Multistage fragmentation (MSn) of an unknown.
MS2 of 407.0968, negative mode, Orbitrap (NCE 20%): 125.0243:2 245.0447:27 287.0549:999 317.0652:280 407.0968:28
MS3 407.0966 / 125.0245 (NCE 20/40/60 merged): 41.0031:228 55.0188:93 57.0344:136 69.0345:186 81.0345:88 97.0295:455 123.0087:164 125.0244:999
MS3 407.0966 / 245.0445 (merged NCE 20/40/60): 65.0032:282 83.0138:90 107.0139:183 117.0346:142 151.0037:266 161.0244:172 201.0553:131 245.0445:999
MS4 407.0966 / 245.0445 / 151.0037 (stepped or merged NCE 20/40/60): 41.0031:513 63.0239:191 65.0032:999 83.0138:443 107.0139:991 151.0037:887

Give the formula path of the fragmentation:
C19H19O10-, minus C13H14O7 gives C6H5O3-
C19H19O10-, minus C6H10O5 gives C13H9O5-, minus C6H6O gives C7H3O4-
adduct	[M-H]-
formula	C19H20O10
smiles	O=C(c1ccc(O)cc1)c1c(O)cc(O)c(C2OC(CO)C(O)C(O)C2O)c1O
name	Iriflophenone 3-C-glucoside
reported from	Aquilaria sinensis
